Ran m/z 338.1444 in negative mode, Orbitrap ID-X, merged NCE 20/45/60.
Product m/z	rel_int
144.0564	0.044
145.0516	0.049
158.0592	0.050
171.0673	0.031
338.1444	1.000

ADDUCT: [M-H]-
FORMULA: C18H21N5S
PRECURSOR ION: C18H20N5S-
GROUPS: tertiary amine, pyridine, piperidine, thiophene, pyrimidine
SMILES: c1csc(C2CCN(CCNc3ncnc4cnccc34)CC2)c1
